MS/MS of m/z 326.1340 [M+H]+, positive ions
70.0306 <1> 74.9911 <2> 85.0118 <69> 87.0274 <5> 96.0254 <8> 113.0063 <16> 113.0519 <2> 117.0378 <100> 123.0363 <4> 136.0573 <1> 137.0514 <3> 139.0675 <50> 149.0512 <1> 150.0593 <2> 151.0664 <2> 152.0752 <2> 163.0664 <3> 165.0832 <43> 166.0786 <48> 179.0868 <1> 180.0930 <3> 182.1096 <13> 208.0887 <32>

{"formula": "C15H20FN3O2S", "rdbe": "7", "smiles": "COC1(C(=O)N2CCN(c3cccc(F)n3)CC2)CCSC1", "instrument": "Bruker timsTOF Pro 2", "collision_energy": "40 eV", "ccs": "172.1"}
